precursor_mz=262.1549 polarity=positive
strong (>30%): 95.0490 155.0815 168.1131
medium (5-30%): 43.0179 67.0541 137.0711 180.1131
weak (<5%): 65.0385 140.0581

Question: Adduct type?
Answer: [M+H]+
Question: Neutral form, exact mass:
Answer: 261.1477
Question: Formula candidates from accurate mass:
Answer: C14H19N3O2 (-0.4 ppm), C9H20ClN7 (+2.9 ppm), C7H19N9S (-3.0 ppm), C11H20FN3O3 (-4.8 ppm); 5 CHNOPSFCl formulas within 5 ppm
Question: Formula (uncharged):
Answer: C14H19N3O2
Question: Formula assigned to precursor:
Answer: C14H20N3O2+
Question: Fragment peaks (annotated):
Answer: 180.1131 C9H14N3O+; 168.1131 C8H14N3O+; 95.0490 C6H7O+; 67.0541 C5H7+; 43.0179 C2H3O+
Question: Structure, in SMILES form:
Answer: Cc1ccc(CN(C)C(=O)c2cc(C(C)C)[nH]n2)o1
Question: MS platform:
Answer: Orbitrap ID-X
Question: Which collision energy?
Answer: stepped or merged NCE 15/20/60
